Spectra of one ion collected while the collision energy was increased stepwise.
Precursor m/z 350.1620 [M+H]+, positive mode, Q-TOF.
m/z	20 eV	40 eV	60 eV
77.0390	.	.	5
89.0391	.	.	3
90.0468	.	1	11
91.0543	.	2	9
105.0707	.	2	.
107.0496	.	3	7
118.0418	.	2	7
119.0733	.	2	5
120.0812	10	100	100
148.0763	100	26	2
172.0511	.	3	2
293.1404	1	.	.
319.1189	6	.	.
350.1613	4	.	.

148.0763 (C9H10NO+) is most intense at low collision energy but is overtaken by 120.0812 (C8H10N+) at high collision energy.
Label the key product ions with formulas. 148.0763 C9H10NO+; 120.0812 C8H10N+; 90.0468 C7H6+
Proposed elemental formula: C19H19N5O2
Molecular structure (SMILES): O=C(c1cnn(-c2ccccc2)n1)N(C)Cc1ccc(C(=O)NC)cc1
